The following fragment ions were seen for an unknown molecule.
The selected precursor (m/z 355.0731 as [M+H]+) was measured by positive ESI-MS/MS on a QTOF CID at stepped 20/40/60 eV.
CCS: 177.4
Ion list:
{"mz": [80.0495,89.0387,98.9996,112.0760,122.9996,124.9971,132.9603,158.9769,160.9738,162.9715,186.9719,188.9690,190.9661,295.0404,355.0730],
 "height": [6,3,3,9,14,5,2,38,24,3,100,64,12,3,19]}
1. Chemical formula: C15H16Cl2N4O2
2. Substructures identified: amide; methoxy; benzene ring; pyrrolidine; aryl chloride
3. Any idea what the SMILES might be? COC1CN(C(=O)c2ccc(C)c(Cl)c2Cl)CC1c1c[nH]nn1
